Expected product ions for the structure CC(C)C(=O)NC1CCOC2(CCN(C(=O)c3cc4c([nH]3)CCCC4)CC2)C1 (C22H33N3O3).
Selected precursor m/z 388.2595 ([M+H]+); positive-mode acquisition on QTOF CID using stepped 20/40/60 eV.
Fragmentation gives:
- intermediate [5 to 30%]: 74.0606 144.1023 154.1228 212.1648
- dominant [over 30%]: 110.0968 148.0760 241.1913 388.2597
